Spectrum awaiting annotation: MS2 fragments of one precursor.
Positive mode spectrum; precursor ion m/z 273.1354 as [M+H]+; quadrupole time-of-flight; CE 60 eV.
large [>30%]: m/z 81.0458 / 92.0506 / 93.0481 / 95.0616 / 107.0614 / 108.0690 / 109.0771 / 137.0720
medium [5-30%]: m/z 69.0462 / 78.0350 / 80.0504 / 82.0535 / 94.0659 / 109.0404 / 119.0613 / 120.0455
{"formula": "C14H16N4O2", "groups": "amide, pyridine, imidazole", "smiles": "Cc1cnccc1C(=O)NC1(c2ncc[nH]2)CCOC1", "name": "N-[3-(1H-imidazol-2-yl)oxolan-3-yl]-3-methylpyridine-4-carboxamide"}
